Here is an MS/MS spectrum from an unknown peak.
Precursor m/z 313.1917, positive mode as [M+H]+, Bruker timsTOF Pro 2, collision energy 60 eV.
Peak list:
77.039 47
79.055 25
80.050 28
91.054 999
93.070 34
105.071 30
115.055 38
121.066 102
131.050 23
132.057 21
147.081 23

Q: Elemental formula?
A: C19H24N2O2
Q: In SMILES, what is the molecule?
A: COc1ccccc1CC1CCCN(C(=O)C2(C#N)CCC2)C1
